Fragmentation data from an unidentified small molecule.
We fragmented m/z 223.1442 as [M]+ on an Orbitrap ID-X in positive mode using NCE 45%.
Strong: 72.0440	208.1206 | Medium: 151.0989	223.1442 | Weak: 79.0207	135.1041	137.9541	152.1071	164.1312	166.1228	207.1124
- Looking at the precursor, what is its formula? C12H19N2O2+
- Identify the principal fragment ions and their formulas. 208.1206 C11H16N2O2+; 151.0989 C9H13NO+; 72.0440 C3H6NO+
- Formula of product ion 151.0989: C9H13NO+
- Which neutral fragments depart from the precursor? CH3 (a methyl radical) to 208.1206
- What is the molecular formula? C12H19N2O2+
- Assigned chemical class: Benzene and substituted derivatives / Phenoxy compounds
- Functional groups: quaternary ammonium; carbamate; benzene ring
- 2D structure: CN(C)C(=O)Oc1cccc([N+](C)(C)C)c1
- Which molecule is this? Neostigmine
